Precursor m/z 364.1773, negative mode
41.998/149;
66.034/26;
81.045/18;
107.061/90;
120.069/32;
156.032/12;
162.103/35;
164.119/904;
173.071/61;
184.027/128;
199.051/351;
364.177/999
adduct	[M-H]-
neutral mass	365.1852
formula	C20H23N5O2
fragments	199.051 C11H7N2O2-; 164.119 C9H14N3-; 41.998 CNO-
smiles	Cc1[nH]ncc1C1CCN(C(=O)Nc2ccc3ccc(=O)n(C)c3c2)CC1
instrument	Orbitrap ID-X
collision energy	stepped or merged NCE 20/45/60
